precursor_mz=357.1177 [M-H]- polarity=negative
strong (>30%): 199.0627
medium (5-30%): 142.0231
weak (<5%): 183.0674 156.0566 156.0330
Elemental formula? C18H16F2N4O2. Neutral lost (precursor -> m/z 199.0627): C8H8F2O. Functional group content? amide, methoxy, benzene ring. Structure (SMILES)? COc1ccc(C(F)(F)C(=O)Nc2cccc(-c3n[nH]c(C)n3)c2)cc1. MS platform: Bruker timsTOF Pro 2. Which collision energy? 40 eV. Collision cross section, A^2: 190.3.
